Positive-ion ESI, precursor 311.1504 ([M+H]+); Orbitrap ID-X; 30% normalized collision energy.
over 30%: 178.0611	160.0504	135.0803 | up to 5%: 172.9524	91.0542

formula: C17H18N4O2
groups: amide, methoxy, benzene ring, pyrazole, pyrimidine
smiles: n12ccc(C)nc1c(C(=O)NCc1cc(C)cc(OC)c1)cn2
